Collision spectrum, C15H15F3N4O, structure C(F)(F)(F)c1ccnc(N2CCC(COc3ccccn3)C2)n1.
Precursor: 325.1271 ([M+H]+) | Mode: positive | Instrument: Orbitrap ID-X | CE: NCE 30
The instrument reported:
**Dominant (above 30% of base peak)** 230.0900 [C10H11F3N3+], 325.1272 [C15H16F3N4O+]
**Intermediate (5-30%)** 91.0538, 96.0441 [C5H6NO+], 136.0865 [C7H10N3+], 173.0207, 176.0429 [C6H5F3N3+], 202.0585 [C8H7F3N3+], 287.1110, 307.1172 [C15H14F3N4+]
**Minor (below 5%)** 154.0972, 228.0734 [C10H9F3N3+], 238.0538, 265.1090 [C15H13N4O+], 285.1151 [C15H14FN4O+]
